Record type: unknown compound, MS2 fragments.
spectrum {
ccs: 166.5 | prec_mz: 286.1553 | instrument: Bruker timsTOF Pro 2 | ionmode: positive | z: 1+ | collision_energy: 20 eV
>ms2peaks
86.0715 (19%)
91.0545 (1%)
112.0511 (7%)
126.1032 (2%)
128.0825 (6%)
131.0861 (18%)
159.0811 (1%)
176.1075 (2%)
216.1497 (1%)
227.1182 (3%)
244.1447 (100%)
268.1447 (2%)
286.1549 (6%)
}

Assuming [M+H]+, what neutral mass results? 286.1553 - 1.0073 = 285.1480 Da.
22 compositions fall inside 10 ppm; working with C16H19N3O2 (+1.0 ppm; RDBE 9).
Candidate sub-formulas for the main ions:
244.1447 C14H18N3O+, loss of ketene (C2H2O)
131.0861 C10H11+, loss of C6H9N3O2
128.0825 C5H10N3O+, loss of C11H10O
112.0511 C4H6N3O+, loss of C12H14O
86.0715 C3H8N3+, loss of C13H12O2
Substructure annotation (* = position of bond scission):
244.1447 *NCCc1noc(C(c2ccccc2)C2CC2)n1
131.0861 *C(c1ccccc1)C1CC1
112.0511 *NCCc1noc(*)n1
We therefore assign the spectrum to CC(=O)NCCc1noc(C(c2ccccc2)C2CC2)n1, a compound of formula C16H19N3O2.
